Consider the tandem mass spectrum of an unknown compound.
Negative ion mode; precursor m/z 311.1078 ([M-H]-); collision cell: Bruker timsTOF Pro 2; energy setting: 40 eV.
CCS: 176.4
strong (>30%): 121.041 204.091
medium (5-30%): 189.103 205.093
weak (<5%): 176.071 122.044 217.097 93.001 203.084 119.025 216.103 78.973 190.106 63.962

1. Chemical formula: C14H20N2O4S
2. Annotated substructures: amide; methoxy; aniline nitrogen; sulfonamide; benzene ring
3. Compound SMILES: CCS(=O)(=O)Nc1ccc(NC(=O)C2CC2C)cc1OC
